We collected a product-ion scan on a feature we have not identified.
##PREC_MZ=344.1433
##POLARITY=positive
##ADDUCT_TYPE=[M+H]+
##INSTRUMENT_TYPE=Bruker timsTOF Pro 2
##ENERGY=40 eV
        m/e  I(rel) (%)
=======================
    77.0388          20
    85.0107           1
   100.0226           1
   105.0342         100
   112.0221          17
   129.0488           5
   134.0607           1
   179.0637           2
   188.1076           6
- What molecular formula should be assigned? C18H21N3O2S
- Putative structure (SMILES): O=C(NCCc1cscn1)C1CCN(C(=O)c2ccccc2)CC1
- Compound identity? 1-benzoyl-N-[2-(1,3-thiazol-4-yl)ethyl]piperidine-4-carboxamide
